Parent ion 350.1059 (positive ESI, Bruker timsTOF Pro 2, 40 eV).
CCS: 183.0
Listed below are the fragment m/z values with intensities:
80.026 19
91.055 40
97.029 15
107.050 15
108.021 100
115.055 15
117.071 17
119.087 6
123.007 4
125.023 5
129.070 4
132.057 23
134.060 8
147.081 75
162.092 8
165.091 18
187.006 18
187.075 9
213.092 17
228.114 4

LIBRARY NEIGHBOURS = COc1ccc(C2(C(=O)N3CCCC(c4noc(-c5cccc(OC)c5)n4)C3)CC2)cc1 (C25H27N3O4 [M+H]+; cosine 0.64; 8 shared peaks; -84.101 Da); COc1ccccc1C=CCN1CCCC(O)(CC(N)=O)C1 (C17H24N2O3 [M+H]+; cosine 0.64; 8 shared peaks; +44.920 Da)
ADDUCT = [M+H]+
FORMULA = C17H19NO5S
SMILES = COc1ccc(C2(NC(=O)c3ccc(CS(C)(=O)=O)o3)CC2)cc1
NAME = 5-(methanesulfonylmethyl)-N-[1-(4-methoxyphenyl)cyclopropyl]furan-2-carboxamide
